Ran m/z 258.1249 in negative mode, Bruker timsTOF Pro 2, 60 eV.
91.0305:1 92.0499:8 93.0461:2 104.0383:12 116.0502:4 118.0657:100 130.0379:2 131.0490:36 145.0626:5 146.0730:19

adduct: [M-H]-
neutral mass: 259.1321
formula: C14H17N3O2
fragments: 146.0730 C8H8N3-; 145.0626 C8H7N3-; 116.0502 C8H6N-; 92.0499 C6H6N-
rdbe: 8
smiles: Cc1n[nH]c2cc(NC(=O)C3(O)CCCC3)ccc12
